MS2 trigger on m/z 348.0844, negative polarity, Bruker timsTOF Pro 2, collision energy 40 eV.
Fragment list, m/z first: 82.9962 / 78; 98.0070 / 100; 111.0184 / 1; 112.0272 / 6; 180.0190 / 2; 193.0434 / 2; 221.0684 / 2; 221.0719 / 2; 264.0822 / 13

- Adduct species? [M-H]-
- Candidate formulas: C16H19N3O2S2 (-0.6 ppm), C17H20NO3PS (+4.4 ppm), C14H18F2NO5P (+7.5 ppm); 99 CHNOPSFCl formulas within 10 ppm
- Write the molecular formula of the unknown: C16H19N3O2S2
- Peak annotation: 264.0822 C12H14N3O2S-; 98.0070 C4H4NS-; 82.9962 C4H3S-
- What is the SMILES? Cc1csc(C(NC(=O)C(C)NC(=O)c2cccs2)C2CC2)n1
